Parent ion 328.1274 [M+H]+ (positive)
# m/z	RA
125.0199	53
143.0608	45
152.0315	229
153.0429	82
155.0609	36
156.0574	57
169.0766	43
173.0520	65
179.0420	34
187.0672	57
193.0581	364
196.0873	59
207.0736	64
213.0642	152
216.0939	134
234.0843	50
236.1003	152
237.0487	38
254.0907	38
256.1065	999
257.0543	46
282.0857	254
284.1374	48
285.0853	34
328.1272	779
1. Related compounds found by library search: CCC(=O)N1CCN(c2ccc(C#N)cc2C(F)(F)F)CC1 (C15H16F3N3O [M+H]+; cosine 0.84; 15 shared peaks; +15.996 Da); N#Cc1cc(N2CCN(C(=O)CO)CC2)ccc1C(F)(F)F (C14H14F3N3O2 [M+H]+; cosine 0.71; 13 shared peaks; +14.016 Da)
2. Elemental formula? C15H16F3N3O2
3. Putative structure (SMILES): CCOC(=O)N1CCN(c2ccc(C(F)(F)F)c(C#N)c2)CC1
4. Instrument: Bruker timsTOF Pro 2
5. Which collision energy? 20/40/60 eV combined
6. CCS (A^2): 172.3
